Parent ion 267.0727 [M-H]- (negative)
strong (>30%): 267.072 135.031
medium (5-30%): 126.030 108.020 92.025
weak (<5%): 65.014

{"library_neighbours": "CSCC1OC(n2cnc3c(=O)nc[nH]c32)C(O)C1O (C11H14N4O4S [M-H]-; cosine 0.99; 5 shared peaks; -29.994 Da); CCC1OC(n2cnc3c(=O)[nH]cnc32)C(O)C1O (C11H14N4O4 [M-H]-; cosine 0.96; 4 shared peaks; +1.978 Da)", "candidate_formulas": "C12H19Cl2FO (+1.0 ppm), C10H20O4S2 (-1.2 ppm), C11H19ClFO2P (+1.7 ppm), C10H12N4O5 (-3.0 ppm); 15 CHNOPSFCl formulas within 5 ppm", "formula": "C10H12N4O5", "neutral_losses": "C5H8O4 (an anhydropentose) to 135.031", "np_class": "Carbohydrates; Nucleosides", "smiles": "O=c1nc[nH]c2c1ncn2C1OC(CO)C(O)C1O", "name": "inosine", "reported_from": "Homo sapiens, Fritillaria thunbergii and others", "instrument": "Orbitrap ID-X", "collision_energy": "merged NCE 20/30/60"}
